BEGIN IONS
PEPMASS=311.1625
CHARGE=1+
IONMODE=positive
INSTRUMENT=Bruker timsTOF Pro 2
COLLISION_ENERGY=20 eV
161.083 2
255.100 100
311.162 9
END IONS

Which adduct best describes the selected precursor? [M+H-CH3OH]+
How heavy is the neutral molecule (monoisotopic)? 342.1804
What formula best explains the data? C17H22N6O2
Can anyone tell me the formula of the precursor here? C16H19N6O+
Interpreted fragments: 255.100 C12H11N6O+
Elucidated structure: COCc1n[nH]c(C2CN(C(=O)c3nccnc3C)CC2C2CC2)n1
